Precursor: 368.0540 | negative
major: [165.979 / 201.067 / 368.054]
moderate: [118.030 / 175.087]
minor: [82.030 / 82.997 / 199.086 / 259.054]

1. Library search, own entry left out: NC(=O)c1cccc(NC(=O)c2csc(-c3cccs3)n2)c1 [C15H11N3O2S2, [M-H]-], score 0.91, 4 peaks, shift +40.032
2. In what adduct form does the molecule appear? [M-H]-
3. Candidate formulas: C26H11NS (+0.2 ppm), C18H15N3O2S2 (+1.9 ppm), C10H11F4N7O2S (-5.0 ppm), C11H16FN3O8S (-8.0 ppm), C23H15NS2 (-9.0 ppm); 148 CHNOPSFCl formulas within 10 ppm
4. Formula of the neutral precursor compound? C18H15N3O2S2
5. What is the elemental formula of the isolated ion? C18H14N3O2S2-
6. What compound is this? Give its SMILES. c1ccc(NC(=O)c2csc(-c3cccs3)n2)cc1C(=O)NC1CC1
7. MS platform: Bruker timsTOF Pro 2
8. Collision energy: 20/40/60 eV combined
9. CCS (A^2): 197.5
